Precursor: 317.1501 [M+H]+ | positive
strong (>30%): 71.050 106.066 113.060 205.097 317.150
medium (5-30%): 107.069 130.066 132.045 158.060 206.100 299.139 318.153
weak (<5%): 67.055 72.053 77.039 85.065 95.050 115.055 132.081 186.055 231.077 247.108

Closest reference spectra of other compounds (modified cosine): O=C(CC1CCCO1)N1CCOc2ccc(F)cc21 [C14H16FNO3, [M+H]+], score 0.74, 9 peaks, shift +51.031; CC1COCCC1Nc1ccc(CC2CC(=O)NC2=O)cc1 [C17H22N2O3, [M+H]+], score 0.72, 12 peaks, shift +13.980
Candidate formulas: C8H22FN6O4P (+1.3 ppm), C17H20N2O4 (+1.6 ppm), C20H19F3 (-3.4 ppm), C14H24N2O4S (-9.0 ppm); 46 CHNOPSFCl formulas within 10 ppm
Molecular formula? C17H20N2O4
Composition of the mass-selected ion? C17H21N2O4+
Key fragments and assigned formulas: 299.139 C17H19N2O3+; 205.097 C11H13N2O2+; 158.060 C10H8NO+; 132.045 C8H6NO+; 130.066 C9H8N+; 113.060 C6H9O2+; 106.066 C7H8N+; 71.050 C4H7O+
Resolved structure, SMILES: O=C1CC(Cc2ccc(NC(=O)CC3CCCO3)cc2)C(=O)N1
Instrument: Bruker timsTOF Pro 2
Collision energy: stepped 20/40/60 eV
Collision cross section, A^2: 174.6
